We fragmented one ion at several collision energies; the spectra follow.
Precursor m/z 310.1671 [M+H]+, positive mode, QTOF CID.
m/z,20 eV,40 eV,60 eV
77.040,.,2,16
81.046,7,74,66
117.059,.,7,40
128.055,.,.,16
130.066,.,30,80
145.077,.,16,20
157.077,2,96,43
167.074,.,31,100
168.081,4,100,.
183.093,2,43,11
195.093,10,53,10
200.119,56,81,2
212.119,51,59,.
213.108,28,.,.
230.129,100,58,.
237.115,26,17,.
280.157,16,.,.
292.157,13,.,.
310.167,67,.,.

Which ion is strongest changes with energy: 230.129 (C13H16N3O+) at the low end, 167.074 (C12H9N+) at the high end.
1. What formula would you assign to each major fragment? 292.157 C17H18N5+; 280.157 C16H18N5+; 230.129 C13H16N3O+; 212.119 C13H14N3+; 200.119 C12H14N3+; 195.093 C13H11N2+; 183.093 C12H11N2+; 168.081 C12H10N+
2. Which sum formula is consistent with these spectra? C17H19N5O
3. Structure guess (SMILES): c1ccc(-n2nccc2C2OCCC2NCc2ncc[nH]2)cc1
4. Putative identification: (2S,3S)-N-[(1H-imidazol-2-yl)methyl]-2-(1-phenyl-1H-pyrazol-5-yl)oxolan-3-amine
